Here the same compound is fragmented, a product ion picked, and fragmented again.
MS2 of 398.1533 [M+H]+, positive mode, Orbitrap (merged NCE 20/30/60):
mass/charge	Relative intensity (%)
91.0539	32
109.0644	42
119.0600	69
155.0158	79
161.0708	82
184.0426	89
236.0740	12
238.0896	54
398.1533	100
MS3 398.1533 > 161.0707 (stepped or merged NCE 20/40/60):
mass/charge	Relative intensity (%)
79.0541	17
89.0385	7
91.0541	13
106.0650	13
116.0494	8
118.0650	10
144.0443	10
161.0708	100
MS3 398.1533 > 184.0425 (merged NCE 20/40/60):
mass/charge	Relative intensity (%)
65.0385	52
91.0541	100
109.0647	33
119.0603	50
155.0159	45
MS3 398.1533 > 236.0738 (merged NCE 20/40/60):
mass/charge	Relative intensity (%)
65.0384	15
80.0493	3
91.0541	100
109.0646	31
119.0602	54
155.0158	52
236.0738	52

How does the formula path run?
C21H24N3O3S+ -(C12H15NO2S)-> C9H9N2O+
C21H24N3O3S+ -(C13H14N2O)-> C8H10NO2S+
C21H24N3O3S+ -(C9H10N2O)-> C12H14NO2S+
FORMULA	C21H23N3O3S
NAME	6-METHYL-3-[1-(4-METHYLBENZENESULFONYL)PIPERIDIN-4-YL]-3,4-DIHYDROQUINAZOLIN-4-ONE
SMILES	Cc1ccc(S(=O)(=O)N2CCC(n3cnc4ccc(C)cc4c3=O)CC2)cc1
